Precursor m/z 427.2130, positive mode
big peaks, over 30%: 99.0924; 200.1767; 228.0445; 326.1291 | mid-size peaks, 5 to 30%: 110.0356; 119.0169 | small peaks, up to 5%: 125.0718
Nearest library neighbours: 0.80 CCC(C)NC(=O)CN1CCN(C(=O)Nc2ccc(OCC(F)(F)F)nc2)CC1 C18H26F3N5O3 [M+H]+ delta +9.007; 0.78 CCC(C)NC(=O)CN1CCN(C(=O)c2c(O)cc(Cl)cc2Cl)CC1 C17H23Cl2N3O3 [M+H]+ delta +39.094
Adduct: [M+H]+
Which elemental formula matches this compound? C18H30N6O4S
MS2 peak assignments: 326.1291 C13H20N5O3S+, 200.1767 C10H22N3O+, 119.0169 C4H7O2S+, 110.0356 C4H4N3O+, 99.0924 C5H11N2+
Neutral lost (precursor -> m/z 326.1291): C5H11NO
Which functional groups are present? amide, sulfone, tertiary amine, urea, piperazine, pyrazole
Which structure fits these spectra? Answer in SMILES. CCN(CC)C(=O)CN1CCN(C(=O)Nc2ccnn2C2CCS(=O)(=O)C2)CC1
Compound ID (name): 4-[(diethylcarbamoyl)methyl]-N-[1-(1,1-dioxo-1lambda6-thiolan-3-yl)-1H-pyrazol-5-yl]piperazine-1-carboxamide
MS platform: Bruker timsTOF Pro 2
Collision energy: 40 eV
CCS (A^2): 199.8
